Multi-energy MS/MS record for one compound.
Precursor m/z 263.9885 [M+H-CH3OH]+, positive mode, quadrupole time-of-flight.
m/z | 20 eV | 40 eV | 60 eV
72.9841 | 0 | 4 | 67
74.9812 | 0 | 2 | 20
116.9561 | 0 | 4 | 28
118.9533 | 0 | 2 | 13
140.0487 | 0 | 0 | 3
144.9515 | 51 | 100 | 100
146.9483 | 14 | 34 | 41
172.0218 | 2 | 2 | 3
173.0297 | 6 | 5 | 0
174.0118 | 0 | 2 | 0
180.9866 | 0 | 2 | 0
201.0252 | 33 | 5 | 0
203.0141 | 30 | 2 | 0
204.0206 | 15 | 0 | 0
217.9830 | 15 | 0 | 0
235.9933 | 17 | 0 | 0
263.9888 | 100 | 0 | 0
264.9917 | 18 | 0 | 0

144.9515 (C5H2ClOS+) becomes the base peak at high energy, while 263.9888 (C12H7ClNO2S+) holds that role at low energy.
Q: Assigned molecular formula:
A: C13H10ClNO3S
Q: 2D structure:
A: COC(=O)c1cccc(NC(=O)c2ccc(Cl)s2)c1
